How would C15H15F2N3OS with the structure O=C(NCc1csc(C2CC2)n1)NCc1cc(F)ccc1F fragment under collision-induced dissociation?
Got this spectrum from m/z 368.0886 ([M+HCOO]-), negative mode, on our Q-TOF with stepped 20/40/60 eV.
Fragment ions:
m/z	相対強度
80.050	20
93.013	89
99.026	134
113.020	158
153.049	1000
163.033	35
322.082	259
Collision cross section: 190.9
